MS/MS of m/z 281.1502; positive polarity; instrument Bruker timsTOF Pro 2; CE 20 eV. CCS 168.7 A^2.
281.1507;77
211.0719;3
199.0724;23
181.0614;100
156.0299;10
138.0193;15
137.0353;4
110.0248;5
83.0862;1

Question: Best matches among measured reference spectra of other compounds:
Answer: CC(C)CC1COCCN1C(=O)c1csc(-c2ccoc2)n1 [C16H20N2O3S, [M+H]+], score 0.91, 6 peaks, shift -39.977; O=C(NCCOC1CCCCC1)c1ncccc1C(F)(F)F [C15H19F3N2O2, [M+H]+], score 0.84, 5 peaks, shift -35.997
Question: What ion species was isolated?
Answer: [M+H]+
Question: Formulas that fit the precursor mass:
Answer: C14H20N2O4 (+2.2 ppm), C12H22F2N2OS (+3.0 ppm), C12H25FN2S2 (-5.0 ppm), C8H21N6O3P (+5.9 ppm), C14H20F4O (-7.5 ppm); 19 CHNOPSFCl formulas within 10 ppm
Question: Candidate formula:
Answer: C14H20N2O4
Question: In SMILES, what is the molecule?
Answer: CC(C)CC1COCCN1C(=O)c1cc(O)cc(O)n1
